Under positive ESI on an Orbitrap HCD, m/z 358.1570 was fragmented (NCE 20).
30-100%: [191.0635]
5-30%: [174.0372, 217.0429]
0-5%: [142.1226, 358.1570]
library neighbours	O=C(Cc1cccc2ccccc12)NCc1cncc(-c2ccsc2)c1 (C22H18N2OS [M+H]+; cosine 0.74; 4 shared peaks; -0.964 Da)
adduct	[M+H]+
candidate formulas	C12H26ClFN5O2P (+0.2 ppm), C16H27ClF3NS (-2.1 ppm), C18H25ClFNO3 (-2.7 ppm), C11H19N9O5 (-3.3 ppm), C19H23N3O2S (-3.8 ppm); 35 CHNOPSFCl formulas within 5 ppm
formula	C19H23N3O2S
groups	urea; benzene ring; thiazole
smiles	O=C(NCc1csc(-c2ccccc2)n1)NC1CCCC2OCCC12
